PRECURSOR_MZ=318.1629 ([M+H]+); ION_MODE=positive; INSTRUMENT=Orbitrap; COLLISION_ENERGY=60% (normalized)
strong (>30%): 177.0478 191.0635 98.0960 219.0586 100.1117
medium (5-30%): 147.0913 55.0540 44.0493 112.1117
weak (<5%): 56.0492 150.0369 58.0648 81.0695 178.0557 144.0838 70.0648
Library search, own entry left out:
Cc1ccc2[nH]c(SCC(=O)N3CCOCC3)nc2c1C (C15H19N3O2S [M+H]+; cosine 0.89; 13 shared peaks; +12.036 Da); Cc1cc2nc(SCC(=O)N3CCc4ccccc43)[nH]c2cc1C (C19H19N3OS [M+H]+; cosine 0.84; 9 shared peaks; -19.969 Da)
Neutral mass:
317.1562
What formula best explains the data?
C17H23N3OS
Groups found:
amide; thioether; benzene ring; imidazole
Connectivity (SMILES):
Cc1cc2nc(SCC(=O)N3CCCCCC3)[nH]c2cc1C
Identity:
2-(1-azepanyl)-2-oxoethyl 5,6-dimethyl-1H-benzimidazol-2-yl sulfide
